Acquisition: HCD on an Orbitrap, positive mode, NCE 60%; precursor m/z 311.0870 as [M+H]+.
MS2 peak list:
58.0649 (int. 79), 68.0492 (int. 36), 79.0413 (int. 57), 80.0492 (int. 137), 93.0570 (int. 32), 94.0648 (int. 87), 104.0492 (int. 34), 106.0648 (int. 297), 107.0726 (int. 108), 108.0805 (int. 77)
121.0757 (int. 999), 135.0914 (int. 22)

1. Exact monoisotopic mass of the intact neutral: 310.0810
2. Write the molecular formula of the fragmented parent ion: C14H19N2O2S2+
3. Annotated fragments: 121.0757 C7H9N2+; 107.0726 C7H9N+; 106.0648 C7H8N+; 94.0648 C6H8N+; 80.0492 C5H6N+
4. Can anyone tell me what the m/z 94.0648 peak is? C6H8N+
5. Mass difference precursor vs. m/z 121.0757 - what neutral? C7H10O2S2
6. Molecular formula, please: C14H18N2O2S2
7. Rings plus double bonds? 7
8. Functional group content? sulfonamide; pyridine; thiophene
9. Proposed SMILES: Cc1cc(S(=O)(=O)N(C)C(C)c2cccnc2)sc1C
